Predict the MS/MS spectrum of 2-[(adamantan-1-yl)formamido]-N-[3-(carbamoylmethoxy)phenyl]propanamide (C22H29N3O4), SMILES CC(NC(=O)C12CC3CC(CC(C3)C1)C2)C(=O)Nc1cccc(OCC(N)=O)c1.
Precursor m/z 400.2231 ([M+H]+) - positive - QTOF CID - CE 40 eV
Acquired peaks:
135.118:1.00,206.154:0.15,163.113:0.11,234.149:0.09
CCS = 282.7
